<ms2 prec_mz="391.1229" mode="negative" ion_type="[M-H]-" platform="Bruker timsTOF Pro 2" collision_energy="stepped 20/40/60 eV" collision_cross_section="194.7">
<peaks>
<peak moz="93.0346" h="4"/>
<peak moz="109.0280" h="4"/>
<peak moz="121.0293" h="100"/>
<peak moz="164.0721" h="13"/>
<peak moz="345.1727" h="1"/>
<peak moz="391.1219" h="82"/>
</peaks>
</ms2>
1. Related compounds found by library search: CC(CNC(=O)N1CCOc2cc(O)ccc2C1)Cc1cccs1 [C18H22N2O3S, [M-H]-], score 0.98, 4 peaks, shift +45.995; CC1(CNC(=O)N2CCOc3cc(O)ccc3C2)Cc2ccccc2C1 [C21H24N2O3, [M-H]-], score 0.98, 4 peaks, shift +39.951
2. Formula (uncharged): C20H22ClFN2O3
3. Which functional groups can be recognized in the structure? phenol, urea, benzene ring, aryl fluoride, aryl chloride
4. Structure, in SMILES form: c1(C(C)(C)CNC(=O)N2CCOc3cc(O)ccc3C2)cccc(Cl)c1F
